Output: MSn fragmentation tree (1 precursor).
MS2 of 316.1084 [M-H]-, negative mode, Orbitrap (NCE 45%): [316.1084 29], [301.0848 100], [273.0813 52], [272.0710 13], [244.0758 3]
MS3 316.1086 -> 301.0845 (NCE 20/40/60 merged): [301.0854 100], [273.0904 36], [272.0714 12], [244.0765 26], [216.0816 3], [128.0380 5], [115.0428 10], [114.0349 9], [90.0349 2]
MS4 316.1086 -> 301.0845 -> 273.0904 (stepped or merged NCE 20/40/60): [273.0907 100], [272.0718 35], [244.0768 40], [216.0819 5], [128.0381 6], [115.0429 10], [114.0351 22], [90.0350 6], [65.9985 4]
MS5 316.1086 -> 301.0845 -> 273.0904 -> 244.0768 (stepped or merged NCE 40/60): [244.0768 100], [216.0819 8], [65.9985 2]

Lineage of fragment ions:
C19H14N3O2- -(CH3)-> C18H11N3O2- -(CO)-> C17H11N3O- -(HN2)-> C17H10NO-
- So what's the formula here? C19H15N3O2
- Output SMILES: c1ccc(-c2cc3nc(-c4ccccc4)cc(=O)n3[nH]2)cc1OC
